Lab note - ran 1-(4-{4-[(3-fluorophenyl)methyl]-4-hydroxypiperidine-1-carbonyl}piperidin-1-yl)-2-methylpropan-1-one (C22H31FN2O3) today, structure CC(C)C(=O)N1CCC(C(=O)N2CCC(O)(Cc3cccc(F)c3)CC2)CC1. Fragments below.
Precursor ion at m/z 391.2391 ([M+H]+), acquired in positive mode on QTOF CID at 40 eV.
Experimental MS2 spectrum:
strong (>30%): 112.0760 192.1189
medium (5-30%): 84.0810 210.1295 321.1973
weak (<5%): 150.0717 303.1866 304.1810 373.2286
Ion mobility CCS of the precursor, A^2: 196.8
